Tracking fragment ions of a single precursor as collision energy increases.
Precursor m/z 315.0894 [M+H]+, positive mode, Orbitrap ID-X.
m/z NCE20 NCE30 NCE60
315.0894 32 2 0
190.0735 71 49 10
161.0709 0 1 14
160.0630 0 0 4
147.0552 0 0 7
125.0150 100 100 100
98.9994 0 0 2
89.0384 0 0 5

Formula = C17H15ClN2O2
Smiles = COc1cc(N)c2nc(OCc3cccc(Cl)c3)ccc2c1
